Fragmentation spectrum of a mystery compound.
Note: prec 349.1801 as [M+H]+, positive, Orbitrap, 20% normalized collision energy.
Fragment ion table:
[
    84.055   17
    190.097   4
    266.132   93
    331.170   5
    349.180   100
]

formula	C16H24N6OS
smiles	Cn1ncnc1C1(O)CCN(c2nc(C3CCCCC3)ns2)CC1
